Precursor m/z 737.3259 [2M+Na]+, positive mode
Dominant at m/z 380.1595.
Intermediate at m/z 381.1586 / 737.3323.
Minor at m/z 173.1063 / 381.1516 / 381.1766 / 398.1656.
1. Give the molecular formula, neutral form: C19H23N3O4
2. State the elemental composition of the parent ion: C38H46N6NaO8+
3. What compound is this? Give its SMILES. CC(C)(C)Cc1nc(-c2cccc(C(=O)N3CCCC3C(=O)O)c2)no1
4. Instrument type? Bruker timsTOF Pro 2
5. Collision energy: 20 eV
